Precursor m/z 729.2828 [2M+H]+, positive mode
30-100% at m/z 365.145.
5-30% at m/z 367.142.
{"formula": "C17H21FN4O2S", "precursor_ion": "C34H43F2N8O4S2+", "rdbe": "9", "instrument": "Bruker timsTOF Pro 2", "collision_energy": "20 eV", "ccs": "260.2"}
